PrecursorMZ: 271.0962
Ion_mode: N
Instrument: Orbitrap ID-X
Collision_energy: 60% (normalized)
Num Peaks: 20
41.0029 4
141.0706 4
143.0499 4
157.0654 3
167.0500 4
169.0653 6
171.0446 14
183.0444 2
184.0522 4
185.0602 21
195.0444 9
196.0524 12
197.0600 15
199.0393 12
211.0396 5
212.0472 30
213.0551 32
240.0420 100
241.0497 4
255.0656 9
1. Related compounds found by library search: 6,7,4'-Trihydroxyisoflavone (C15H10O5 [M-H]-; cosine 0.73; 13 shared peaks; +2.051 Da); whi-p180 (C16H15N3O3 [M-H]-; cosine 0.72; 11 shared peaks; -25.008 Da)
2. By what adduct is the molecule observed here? [M-H]-
3. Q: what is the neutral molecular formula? C16H16O4
4. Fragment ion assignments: 255.0656 C15H11O4-; 240.0420 C14H8O4-; 213.0551 C13H9O3-; 212.0472 C13H8O3-; 211.0396 C13H7O3-; 197.0600 C13H9O2-; 196.0524 C13H8O2-; 195.0444 C13H7O2-
5. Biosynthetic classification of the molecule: Shikimates and Phenylpropanoids; Stilbenoids; Monomeric stilbenes
6. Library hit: 3'-Hydroxypterostilbene
7. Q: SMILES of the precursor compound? COc1cc(C=Cc2ccc(O)c(O)c2)cc(OC)c1
